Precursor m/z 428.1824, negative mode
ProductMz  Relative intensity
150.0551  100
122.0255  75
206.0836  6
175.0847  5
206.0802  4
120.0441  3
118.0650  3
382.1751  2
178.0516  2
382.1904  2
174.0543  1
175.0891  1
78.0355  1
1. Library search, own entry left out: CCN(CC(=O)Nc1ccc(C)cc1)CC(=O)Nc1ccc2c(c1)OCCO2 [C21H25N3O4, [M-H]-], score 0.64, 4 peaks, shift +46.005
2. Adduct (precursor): [M+HCOO]-
3. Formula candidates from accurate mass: C21H25N3O4 (-0.8 ppm), C16H34ClN3OS2 (+2.6 ppm), C22H26FN3S (+2.7 ppm), C15H31Cl2N5O2 (-3.3 ppm); 68 CHNOPSFCl formulas within 10 ppm
4. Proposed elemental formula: C21H25N3O4
5. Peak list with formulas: 206.0836 C11H12NO3-, 150.0551 C8H8NO2-, 122.0255 C6H4NO2-
6. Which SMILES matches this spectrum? c1cc(NC(=O)C(C)N(C)Cc2ccc(C(=O)NC)cc2)cc2c1OCCO2
7. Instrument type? Bruker timsTOF Pro 2
8. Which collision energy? 40 eV
9. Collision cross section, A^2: 206.0
